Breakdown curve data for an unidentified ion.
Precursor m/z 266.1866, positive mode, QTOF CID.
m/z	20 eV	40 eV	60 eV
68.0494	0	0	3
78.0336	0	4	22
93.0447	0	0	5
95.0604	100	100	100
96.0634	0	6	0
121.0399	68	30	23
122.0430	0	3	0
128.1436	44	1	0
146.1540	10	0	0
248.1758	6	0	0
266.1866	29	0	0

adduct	[M+H]+
formula	C14H23N3O2
smiles	CCCC(O)(CCC)CNC(=O)Nc1ccncc1
